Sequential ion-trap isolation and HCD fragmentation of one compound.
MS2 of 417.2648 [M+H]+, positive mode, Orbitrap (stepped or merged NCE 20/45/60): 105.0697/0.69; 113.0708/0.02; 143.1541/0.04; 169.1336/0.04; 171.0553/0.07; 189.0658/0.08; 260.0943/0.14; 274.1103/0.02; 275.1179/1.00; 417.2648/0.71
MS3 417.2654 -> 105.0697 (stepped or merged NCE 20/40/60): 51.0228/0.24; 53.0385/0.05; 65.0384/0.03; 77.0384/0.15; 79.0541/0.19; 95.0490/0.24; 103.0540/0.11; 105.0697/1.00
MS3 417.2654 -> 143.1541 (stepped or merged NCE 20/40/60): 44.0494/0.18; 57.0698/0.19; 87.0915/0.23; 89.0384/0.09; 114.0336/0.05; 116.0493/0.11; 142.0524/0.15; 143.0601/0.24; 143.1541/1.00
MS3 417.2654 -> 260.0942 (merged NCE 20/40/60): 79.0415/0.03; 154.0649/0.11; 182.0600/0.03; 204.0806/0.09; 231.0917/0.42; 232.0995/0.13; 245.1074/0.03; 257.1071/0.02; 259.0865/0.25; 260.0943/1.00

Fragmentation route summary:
C26H33N4O+ -(C18H24N4O)-> C8H9+
C26H33N4O+ -(C18H14N2O)-> C8H19N2+
C26H33N4O+ -(C9H21N2)-> C17H12N2O+
{"formula": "C26H32N4O", "smiles": "Cc1ccccc1Cn1cc(-c2ccncc2)cc1C(=O)N1CCN(CC(C)C)CC1", "name": "1-{1-[(2-METHYLPHENYL)METHYL]-4-(PYRIDIN-4-YL)-1H-PYRROLE-2-CARBONYL}-4-(2-METHYLPROPYL)PIPERAZINE"}
